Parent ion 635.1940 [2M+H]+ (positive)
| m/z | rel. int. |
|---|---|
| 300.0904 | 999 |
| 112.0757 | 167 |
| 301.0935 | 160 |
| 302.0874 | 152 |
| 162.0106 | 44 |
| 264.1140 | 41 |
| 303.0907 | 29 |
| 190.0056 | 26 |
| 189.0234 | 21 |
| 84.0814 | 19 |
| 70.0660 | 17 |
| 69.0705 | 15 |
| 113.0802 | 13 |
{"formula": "C16H16ClN3O2", "precursor_ion": "C32H33Cl2N6O4+", "fragments": "300.0904 C16H15ClN3O+, 264.1140 C16H14N3O+, 162.0106 C9H5ClN+, 112.0757 C6H10NO+", "smiles": "O=C1CCCC(CNC(=O)c2nc3ccccc3cc2Cl)N1", "instrument": "Bruker timsTOF Pro 2", "collision_energy": "60 eV", "ccs": "233.3"}
